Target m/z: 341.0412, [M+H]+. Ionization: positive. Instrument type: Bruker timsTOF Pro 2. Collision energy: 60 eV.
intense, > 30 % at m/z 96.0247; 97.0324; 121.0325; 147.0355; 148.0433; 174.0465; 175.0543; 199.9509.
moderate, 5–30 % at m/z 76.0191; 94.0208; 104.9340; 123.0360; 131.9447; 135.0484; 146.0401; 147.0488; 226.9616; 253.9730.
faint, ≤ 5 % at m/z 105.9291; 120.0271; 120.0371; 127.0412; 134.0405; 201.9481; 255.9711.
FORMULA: C13H14BrFN4O
GROUPS: amide, pyridine, pyrazole, aryl fluoride, aryl bromide
NAME: 2-[4-bromo-3-(5-fluoropyridin-2-yl)-1H-pyrazol-1-yl]-N-propylacetamide
SMILES: CCCNC(=O)Cn1cc(Br)c(-c2ccc(F)cn2)n1
